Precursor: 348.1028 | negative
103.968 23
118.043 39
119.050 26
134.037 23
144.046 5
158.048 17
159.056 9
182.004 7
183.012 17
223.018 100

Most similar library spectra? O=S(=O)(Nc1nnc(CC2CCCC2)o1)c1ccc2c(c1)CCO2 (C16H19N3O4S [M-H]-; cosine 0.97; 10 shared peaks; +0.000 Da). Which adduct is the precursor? [M-H]-. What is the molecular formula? C16H19N3O4S. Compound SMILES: O=S(=O)(Nc1nnc(C2CCCCC2)o1)c1ccc2c(c1)CCO2. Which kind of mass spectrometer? Bruker timsTOF Pro 2. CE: 60 eV. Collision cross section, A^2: 186.2.
